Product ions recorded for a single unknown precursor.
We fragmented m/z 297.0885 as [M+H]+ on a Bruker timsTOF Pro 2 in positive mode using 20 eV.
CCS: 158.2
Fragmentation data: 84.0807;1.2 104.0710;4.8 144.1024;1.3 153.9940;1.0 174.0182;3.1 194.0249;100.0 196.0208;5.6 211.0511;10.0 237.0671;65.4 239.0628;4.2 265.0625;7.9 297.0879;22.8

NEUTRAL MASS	296.0806
PRECURSOR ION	C11H16F3N2O2S+
FRAGMENTS	265.0625 C10H12F3N2OS+, 237.0671 C9H12F3N2S+, 211.0511 C7H10F3N2S+, 194.0249 C7H7F3NS+, 174.0182 C7H6F2NS+, 104.0710 C4H10NO2+
FORMULA	C11H15F3N2O2S
RDBE	4
SMILES	CCC(NC(=O)C(C)OC)c1nc(C(F)(F)F)cs1
